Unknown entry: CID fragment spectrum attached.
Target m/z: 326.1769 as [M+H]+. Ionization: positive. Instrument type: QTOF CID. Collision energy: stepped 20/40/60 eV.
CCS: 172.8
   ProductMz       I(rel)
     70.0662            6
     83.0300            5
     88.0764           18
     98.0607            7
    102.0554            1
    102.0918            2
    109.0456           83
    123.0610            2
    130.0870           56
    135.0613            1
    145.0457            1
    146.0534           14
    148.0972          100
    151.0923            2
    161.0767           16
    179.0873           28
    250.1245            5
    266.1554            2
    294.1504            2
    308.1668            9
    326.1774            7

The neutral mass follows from [M+H]+ as 326.1769 - 1.0073 = 325.1696 Da.
28 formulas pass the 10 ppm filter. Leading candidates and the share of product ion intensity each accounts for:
C17H24FNO4 +2.1 ppm, 98%
C11H25FN5O3P +5.3 ppm, 61%
C10H21F2N7O3 +6.9 ppm, 71%
The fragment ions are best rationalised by C17H24FNO4 (delta +2.1 ppm, RDBE 6).
Peak-by-peak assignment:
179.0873 C11H12FO+, loss of C6H13NO3
161.0767 C11H10F+, loss of C6H15NO4
148.0972 C6H14NO3+, loss of C11H11FO
146.0534 C10H7F+, loss of C7H18NO4
130.0870 C6H12NO2+, loss of C11H13FO2
109.0456 C7H6F+, loss of C10H19NO4; fluorobenzyl
88.0764 C4H10NO+, loss of C13H15FO3
Which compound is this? methyl 2-{3-[(3-fluorophenyl)methyl]-N-methylbutanamido}-3-hydroxybutanoate, C17H24FNO4, SMILES COC(=O)C(C(C)O)N(C)C(=O)CC(C)Cc1cccc(F)c1.
